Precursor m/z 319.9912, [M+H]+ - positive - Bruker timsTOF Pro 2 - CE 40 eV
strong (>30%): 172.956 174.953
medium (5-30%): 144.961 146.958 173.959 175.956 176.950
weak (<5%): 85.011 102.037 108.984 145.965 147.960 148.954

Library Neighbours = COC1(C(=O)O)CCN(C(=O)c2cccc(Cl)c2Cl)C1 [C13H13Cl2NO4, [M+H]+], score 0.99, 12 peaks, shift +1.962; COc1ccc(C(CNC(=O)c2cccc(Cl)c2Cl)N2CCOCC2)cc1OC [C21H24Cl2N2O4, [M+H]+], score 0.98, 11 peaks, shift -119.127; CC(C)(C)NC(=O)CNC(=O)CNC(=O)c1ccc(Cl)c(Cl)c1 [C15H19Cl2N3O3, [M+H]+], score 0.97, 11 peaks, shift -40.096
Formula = C12H11Cl2NO3S
Fragments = 172.956 C7H3Cl2O+; 144.961 C6H3Cl2+; 102.037 C4H8NS+
Groups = carboxylic acid; amide; thioether; benzene ring; aryl chloride
Smiles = O=C(NC1(C(=O)O)CCSC1)c1cccc(Cl)c1Cl
Name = 3-(2,3-dichlorobenzamido)thiolane-3-carboxylic acid
